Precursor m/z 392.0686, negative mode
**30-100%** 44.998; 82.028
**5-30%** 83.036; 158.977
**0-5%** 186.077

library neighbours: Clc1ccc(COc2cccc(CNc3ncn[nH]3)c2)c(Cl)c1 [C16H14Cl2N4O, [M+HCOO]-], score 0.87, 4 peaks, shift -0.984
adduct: [M+HCOO]-
candidate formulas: C11H20ClF2N3OS2 (-0.1 ppm), C16H15Cl2N5 (-0.2 ppm), C10H16ClF2N3O6 (+2.4 ppm), C9H16F2N3O7P (+2.9 ppm); 51 CHNOPSFCl formulas within 5 ppm
formula: C16H15Cl2N5
fragments: 83.036 C2H3N4-; 82.028 C2H2N4-
groups: aniline nitrogen; benzene ring; aryl chloride
smiles: n1cnc(NCc2ccc(NCc3c(Cl)cccc3Cl)cc2)[nH]1
instrument: Orbitrap ID-X
collision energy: NCE 60
